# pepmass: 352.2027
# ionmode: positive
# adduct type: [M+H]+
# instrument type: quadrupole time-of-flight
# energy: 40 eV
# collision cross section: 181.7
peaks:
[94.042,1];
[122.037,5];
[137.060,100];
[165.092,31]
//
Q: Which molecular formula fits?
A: C21H25N3O2
Q: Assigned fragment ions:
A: 165.092 C10H13O2+, 137.060 C8H9O2+
Q: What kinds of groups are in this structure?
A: methoxy, tertiary amine, benzene ring, pyrrolidine, imidazole
Q: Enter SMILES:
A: [nH]1c(C2CCCN2Cc2ccc(OCC)c(OC)c2)nc2ccccc12
